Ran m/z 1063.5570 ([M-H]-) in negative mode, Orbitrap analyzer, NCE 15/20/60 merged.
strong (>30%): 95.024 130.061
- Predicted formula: C50H80N8O17
- Structure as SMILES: CCC(C)CC(C)CCCCCCCCC(=O)NC1CC(O)C(O)NC(=O)C2C(O)CCN2C(=O)C(C(O)CC(N)=O)NC(=O)C(C(O)C(O)c2ccc(O)cc2)NC(=O)C2CC(O)CN2C(=O)C(C(C)O)NC1=O
- Which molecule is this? Pneumocandin B0
